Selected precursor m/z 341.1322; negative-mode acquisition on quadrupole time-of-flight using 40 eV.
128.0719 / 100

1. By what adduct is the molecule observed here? [M-H]-
2. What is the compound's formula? C16H20F2N2O4
3. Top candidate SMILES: CC(NC(=O)N1CCCC(C(=O)O)C1)c1cccc(OC(F)F)c1
4. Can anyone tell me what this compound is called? (3R)-1-({1-[3-(difluoromethoxy)phenyl]ethyl}carbamoyl)piperidine-3-carboxylic acid
